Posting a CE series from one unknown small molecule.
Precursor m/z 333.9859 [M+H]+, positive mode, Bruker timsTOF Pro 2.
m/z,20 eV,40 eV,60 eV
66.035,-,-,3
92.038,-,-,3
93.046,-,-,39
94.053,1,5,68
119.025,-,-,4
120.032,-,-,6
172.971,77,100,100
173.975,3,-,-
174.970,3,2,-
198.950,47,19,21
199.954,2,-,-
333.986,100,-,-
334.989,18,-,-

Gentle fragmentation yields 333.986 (C10H13BrN3O3S+) as the main ion, while stronger fragmentation makes 172.971 (C5H6BrN2+) the main ion.
Fragments: 198.950 C6H4BrN2O+, 172.971 C5H6BrN2+, 94.053 C5H6N2+, 93.046 C5H5N2+
Formula: C10H12BrN3O3S
Smiles: N(C(=O)Nc1ccncc1Br)C1CCS(=O)(=O)C1
